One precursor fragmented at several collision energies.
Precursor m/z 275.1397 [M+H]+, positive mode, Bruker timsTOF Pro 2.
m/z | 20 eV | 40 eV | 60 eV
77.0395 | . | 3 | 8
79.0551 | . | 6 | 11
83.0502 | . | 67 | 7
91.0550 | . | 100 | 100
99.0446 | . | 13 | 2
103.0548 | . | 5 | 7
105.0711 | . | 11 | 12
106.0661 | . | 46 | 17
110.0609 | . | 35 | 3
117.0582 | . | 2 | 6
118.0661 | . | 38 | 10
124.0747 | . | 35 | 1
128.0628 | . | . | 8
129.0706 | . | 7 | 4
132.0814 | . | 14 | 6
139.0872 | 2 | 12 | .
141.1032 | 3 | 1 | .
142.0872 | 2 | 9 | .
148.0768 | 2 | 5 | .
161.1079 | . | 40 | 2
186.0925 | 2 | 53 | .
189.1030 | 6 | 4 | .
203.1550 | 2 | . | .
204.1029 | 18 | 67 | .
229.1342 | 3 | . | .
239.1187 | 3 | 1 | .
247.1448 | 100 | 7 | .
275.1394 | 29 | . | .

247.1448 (C14H19N2O2+) is most intense at low collision energy but is overtaken by 91.0550 (C7H7+) at high collision energy.
What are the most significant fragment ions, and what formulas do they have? 247.1448 C14H19N2O2+; 204.1029 C12H14NO2+; 186.0925 C12H12NO+; 161.1079 C10H13N2+; 139.0872 C7H11N2O+; 132.0814 C9H10N+; 124.0747 C7H10NO+; 118.0661 C8H8N+. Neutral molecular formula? C15H18N2O3. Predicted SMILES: O=C1NCCN(CC2(C(=O)O)CC2)C1c1ccccc1.
